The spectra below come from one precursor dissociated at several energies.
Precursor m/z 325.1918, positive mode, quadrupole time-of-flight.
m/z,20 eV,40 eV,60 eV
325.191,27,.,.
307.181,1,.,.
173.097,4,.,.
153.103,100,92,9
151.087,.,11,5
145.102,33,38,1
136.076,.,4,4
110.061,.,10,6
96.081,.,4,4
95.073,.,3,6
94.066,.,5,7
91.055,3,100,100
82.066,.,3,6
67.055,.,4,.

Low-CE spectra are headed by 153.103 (C8H13N2O+); high-CE spectra are headed by 91.055 (C7H7+).
adduct: [M+H]+
fragments: 153.103 C8H13N2O+, 151.087 C8H11N2O+, 145.102 C11H13+, 110.061 C6H8NO+, 91.055 C7H7+
formula: C20H24N2O2
smiles: O=C(C1CCCC1c1ccccc1)N1CCC(c2ncco2)CC1
